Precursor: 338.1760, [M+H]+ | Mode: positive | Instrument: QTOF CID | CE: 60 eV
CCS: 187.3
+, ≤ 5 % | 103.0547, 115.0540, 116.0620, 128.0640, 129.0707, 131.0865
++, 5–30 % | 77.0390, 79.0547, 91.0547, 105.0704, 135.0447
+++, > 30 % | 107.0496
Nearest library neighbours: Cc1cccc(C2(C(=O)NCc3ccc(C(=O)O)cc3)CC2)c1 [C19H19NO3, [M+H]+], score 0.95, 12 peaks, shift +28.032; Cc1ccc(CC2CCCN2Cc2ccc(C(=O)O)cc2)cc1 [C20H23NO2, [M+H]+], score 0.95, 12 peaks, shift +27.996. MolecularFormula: C21H23NO3. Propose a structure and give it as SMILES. CN(Cc1ccc(C(=O)O)cc1)C(=O)CC1CC(c2ccccc2)C1.
